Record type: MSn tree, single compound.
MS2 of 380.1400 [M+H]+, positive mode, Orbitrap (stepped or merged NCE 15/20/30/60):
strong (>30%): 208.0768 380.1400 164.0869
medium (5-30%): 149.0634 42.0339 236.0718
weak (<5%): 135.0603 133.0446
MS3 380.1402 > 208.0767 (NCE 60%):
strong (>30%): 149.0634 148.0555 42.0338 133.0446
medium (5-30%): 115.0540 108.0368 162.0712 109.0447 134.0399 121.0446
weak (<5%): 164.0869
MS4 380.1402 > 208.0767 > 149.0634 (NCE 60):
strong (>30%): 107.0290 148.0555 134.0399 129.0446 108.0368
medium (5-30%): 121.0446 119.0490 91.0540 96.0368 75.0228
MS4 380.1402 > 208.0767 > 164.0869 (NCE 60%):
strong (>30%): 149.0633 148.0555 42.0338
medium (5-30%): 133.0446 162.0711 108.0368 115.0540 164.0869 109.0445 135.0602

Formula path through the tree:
C21H19FN3O3+ -(C10H8N2O)-> C11H11FNO2+ -(C2H3O2)-> C9H8FN+
C21H19FN3O3+ -(C10H8N2O)-> C11H11FNO2+ -(CO2)-> C10H11FN+
Which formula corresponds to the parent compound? C21H18FN3O3
Resolved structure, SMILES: COC(=O)N1CCc2ccc(F)cc2C1C(=O)Nc1cccc2cccnc12
